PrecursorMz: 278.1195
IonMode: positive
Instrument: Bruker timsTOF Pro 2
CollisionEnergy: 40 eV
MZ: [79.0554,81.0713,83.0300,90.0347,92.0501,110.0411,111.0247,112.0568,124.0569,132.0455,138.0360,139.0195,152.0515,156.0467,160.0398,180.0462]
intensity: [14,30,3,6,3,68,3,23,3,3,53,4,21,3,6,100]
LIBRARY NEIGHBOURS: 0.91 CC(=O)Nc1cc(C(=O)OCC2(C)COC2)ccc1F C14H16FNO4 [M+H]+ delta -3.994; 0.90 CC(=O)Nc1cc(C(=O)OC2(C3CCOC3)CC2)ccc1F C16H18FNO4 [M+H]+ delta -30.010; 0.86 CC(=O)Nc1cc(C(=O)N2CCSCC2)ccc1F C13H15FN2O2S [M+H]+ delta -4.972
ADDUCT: [M+H-H2O]+
FORMULA: C15H18FNO4
SMILES: CC(=O)Nc1cc(C(=O)OCC2(O)CCCC2)ccc1F
